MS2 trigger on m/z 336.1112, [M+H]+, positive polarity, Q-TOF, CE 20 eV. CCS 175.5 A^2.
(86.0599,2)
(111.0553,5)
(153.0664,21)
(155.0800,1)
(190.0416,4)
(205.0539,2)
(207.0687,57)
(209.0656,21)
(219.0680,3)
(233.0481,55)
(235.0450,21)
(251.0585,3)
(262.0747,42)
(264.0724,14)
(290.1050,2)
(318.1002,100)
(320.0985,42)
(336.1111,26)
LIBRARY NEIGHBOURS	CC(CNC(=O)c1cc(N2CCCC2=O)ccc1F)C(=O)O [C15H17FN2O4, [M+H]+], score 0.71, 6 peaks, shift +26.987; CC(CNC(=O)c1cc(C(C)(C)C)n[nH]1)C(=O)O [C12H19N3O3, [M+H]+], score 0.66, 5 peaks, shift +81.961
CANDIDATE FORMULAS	C16H18ClN3O3 (+0.8 ppm), C8H23FN5O2PS2 (+7.3 ppm), C11H15F6N3O2 (-8.7 ppm); 70 CHNOPSFCl formulas within 10 ppm
FORMULA	C16H18ClN3O3
RDBE	9
SMILES	CC(CNC(=O)N1CCn2c(cc3ccc(Cl)cc32)C1)C(=O)O
